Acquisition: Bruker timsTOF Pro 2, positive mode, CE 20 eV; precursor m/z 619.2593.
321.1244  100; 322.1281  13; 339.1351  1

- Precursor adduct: [2M+Na]+
- From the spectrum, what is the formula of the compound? C14H22N2O3S
